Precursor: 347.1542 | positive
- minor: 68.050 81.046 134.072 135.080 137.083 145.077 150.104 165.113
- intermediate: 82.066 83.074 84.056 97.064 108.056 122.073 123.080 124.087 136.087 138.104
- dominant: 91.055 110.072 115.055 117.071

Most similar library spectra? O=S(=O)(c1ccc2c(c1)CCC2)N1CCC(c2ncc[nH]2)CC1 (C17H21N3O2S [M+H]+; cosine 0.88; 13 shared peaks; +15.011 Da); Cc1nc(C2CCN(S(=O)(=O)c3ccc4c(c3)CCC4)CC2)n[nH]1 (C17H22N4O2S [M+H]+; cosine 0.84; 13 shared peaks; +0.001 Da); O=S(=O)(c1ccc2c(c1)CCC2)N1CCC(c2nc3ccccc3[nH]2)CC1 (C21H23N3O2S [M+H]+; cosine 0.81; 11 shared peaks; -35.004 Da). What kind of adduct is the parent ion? [M+H]+. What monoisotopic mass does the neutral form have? 346.1463. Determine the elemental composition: C17H22N4O2S. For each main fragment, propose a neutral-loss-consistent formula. 117.071 C9H9+, 115.055 C9H7+, 110.072 C5H8N3+. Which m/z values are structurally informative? 91.055 = benzyl/tropylium. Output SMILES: c1cc2c(cc1S(=O)(=O)N1CCCC(c3nncn3C)C1)CCC2. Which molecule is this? 1-(2,3-dihydro-1H-indene-5-sulfonyl)-3-(4-methyl-4H-1,2,4-triazol-3-yl)piperidine. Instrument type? Bruker timsTOF Pro 2. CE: 60 eV. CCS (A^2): 182.1.
